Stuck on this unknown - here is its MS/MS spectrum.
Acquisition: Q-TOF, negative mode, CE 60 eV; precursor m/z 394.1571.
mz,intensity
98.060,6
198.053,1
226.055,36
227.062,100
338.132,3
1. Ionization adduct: [M-H]-
2. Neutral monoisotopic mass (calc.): 395.1645
3. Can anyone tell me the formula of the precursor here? C22H21FN3O3-
4. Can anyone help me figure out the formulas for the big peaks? 226.055 C13H7FN2O-; 98.060 C5H8NO-
5. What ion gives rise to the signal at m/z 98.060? C5H8NO-
6. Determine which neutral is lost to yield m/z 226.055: C9H14NO2
7. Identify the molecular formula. C22H22FN3O3
8. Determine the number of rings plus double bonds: 13
9. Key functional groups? amide; benzene ring; piperidine; aryl fluoride
10. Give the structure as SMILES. c1cc(-c2nc3ccc(NC(=O)C4CCCN(C(=O)CC)C4)cc3o2)ccc1F
